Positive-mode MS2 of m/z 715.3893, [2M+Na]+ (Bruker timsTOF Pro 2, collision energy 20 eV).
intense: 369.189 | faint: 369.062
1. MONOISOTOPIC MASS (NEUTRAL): 346.2005
2. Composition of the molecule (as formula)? C18H26N4O3
